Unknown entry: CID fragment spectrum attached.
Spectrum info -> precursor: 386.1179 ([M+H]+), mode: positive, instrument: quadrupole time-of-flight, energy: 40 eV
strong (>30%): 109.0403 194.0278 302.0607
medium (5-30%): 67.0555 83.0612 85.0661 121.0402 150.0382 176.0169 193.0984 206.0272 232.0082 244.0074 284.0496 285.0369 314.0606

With [M+H]+ as the ion type, we get M = 386.1179 - 1.0073 = 385.1106.
Formula: C19H19N3O4S, +2.6 ppm, RDBE 12 (one of 132 candidates at 10 ppm).
Fragments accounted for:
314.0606 C15H12N3O3S+, loss of C4H8O
302.0607 C14H12N3O3S+, loss of C5H8O
284.0496 C14H10N3O2S+, loss of C5H10O2
194.0278 C9H8NO2S+, loss of C10H12N2O2
150.0382 C8H8NS+, loss of C11H12N2O4
121.0402 C6H5N2O+, loss of C13H15NO3S
109.0403 C5H5N2O+, loss of C14H15NO3S
Annotated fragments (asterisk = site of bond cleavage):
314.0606 *C(*)n1ncc(C(=O)Nc2ccc3sc(C(=O)O)cc3c2)c1C
302.0607 *n1ncc(C(=O)Nc2ccc3sc(C(=O)O)cc3c2)c1C
284.0496 *C(=O)c1cc2cc(NC(=O)c3cnn(*)c3C)ccc2s1
194.0278 *Nc1ccc2sc(C(=O)O)cc2c1
The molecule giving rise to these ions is Cc1c(C(=O)Nc2ccc3sc(C(=O)O)cc3c2)cnn1C1CCOCC1 (C19H19N3O4S).
